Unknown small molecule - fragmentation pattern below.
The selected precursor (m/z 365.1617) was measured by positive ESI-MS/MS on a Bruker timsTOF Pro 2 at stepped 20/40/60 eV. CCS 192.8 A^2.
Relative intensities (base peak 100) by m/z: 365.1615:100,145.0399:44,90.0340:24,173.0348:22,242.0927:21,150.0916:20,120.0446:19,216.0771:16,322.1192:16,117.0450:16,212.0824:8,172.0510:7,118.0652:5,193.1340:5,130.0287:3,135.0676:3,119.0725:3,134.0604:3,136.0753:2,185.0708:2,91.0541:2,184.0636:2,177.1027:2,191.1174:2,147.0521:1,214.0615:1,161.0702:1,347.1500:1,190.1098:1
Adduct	[M+H]+
Formula	C20H20N4O3
Smiles	C(=O)(c1n[nH]c(=O)c2ccccc12)N1CCN(c2ccccc2OC)CC1
